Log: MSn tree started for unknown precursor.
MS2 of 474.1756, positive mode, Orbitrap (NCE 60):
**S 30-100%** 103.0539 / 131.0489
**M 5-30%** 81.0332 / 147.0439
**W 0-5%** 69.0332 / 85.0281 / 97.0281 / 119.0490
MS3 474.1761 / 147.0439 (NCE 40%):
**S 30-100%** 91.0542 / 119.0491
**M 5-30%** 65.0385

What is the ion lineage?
C24H28NO9+, minus C15H21NO7 gives C9H7O2+
ADDUCT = [M+NH4]+
FORMULA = C24H24O9
SMILES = O=C(C=Cc1ccc(O)cc1)OCC1OC(OC(=O)C=Cc2ccccc2)C(O)C(O)C1O
